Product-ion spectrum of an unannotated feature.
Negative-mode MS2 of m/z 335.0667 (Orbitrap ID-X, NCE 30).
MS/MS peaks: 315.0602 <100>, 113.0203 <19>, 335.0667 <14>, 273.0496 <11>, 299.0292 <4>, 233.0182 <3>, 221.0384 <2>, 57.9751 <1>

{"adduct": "[M-H]-", "formula": "C16H14F2N2O2S", "smiles": "CC1(C)CC(=O)c2sc(NC(=O)c3c(F)cccc3F)nc2C1"}
